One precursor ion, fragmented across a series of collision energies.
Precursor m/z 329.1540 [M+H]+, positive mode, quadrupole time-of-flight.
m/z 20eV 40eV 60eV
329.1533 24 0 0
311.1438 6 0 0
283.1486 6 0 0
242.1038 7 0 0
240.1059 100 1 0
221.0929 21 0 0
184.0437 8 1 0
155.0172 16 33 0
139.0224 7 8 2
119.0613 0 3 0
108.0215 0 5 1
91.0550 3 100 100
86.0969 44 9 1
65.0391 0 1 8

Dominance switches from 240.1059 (C12H18NO2S+) to 91.0550 (C7H7+) across the collision energy range.
Determine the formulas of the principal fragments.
240.1059 C12H18NO2S+, 155.0172 C7H7O2S+, 91.0550 C7H7+, 86.0969 C5H12N+
Identify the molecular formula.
C15H24N2O4S
Tentative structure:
Cc1ccc(S(=O)(=O)NC(CC(C)C)C(=O)NCCO)cc1
